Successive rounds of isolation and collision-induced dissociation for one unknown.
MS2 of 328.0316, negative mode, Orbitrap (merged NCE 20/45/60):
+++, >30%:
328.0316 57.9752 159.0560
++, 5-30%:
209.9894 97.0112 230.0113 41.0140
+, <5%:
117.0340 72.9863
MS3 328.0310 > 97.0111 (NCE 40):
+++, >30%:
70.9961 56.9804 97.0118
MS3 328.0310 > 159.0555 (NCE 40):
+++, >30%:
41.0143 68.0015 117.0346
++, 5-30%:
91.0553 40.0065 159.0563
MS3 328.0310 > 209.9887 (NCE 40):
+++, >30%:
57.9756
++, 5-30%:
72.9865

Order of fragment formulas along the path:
C16H11ClN3OS- -(C8H6O)-> C8H5ClN3S-
- PRECURSOR_TYPE: [M-H]-
- Based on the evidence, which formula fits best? C16H12ClN3OS
- Translate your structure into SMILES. O=C(Cc1ccccc1)Nc1nnc(-c2ccccc2Cl)s1
